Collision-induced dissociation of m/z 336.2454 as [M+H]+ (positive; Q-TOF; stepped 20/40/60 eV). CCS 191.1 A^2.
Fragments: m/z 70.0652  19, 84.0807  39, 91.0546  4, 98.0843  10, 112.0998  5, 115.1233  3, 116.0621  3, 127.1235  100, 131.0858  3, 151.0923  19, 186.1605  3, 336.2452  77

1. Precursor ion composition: C19H31FN3O+
2. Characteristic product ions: 91.0546 = benzyl/tropylium
3. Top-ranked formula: C19H30FN3O
4. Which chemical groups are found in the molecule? amide; tertiary amine; benzene ring; piperazine; aryl fluoride
5. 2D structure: CCN1CCN(CCC(=O)NC(C)c2cc(C)c(F)c(C)c2)CC1
